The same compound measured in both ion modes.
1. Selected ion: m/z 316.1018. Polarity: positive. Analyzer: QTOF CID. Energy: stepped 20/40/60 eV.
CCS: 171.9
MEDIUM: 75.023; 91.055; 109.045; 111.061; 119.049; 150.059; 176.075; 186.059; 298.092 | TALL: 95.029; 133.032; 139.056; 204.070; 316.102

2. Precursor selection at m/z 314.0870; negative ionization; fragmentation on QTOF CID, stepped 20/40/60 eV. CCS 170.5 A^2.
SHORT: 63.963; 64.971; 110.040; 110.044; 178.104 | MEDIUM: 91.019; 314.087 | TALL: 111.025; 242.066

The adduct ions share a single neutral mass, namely 315.0945 from 316.1018 as [M+H]+, 315.0943 from 314.0870 as [M-H]-.
Suggest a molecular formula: C14H18FNO4S
Annotated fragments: from the [M+H]+ precursor, 150.059 C5H12NO2S+, 139.056 C8H8FO+, 133.032 C5H9O2S+, 109.045 C7H6F+, 95.029 C6H4F+
Candidate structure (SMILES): CC(Oc1cccc(F)c1)C(=O)NCC1CCS(=O)(=O)C1
